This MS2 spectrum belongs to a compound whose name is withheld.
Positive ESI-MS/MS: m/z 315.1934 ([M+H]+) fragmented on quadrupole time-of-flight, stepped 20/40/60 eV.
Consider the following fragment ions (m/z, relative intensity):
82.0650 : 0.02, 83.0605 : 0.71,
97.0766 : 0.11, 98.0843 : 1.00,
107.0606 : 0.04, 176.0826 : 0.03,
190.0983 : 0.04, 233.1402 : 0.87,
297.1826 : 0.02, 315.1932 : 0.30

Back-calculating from [M+H]+, 315.1934 - 1.0073 yields a neutral mass of 314.1861 Da.
23 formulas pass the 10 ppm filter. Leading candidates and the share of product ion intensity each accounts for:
C13H23FN6O2 -1.7 ppm, 66%
C16H22N6O +2.0 ppm, 100%
C16H30N2S2 +3.4 ppm, 97%
C15H26N2O5 +6.2 ppm, 66%
C9H27N6O4P +9.5 ppm, 67%
The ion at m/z 190.0983 discriminates the candidates: C16H22N6O gives C10H12N3O+, while C16H30N2S2 offers no subformula.
Most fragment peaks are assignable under C16H22N6O, so it is kept (+2.0 ppm, RDBE 9).
Observed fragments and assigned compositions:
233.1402 C12H17N4O+, loss of C4H6N2
190.0983 C10H12N3O+, loss of C6H11N3
98.0843 C5H10N2+, loss of C11H13N4O
97.0766 C5H9N2+, loss of C11H14N4O
83.0605 C4H7N2+, loss of C12H16N4O
In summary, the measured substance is Cc1cc(C(=O)N2CCN(C)C(c3nccn3C)C2)nc(C)n1, of composition C16H22N6O.
FYI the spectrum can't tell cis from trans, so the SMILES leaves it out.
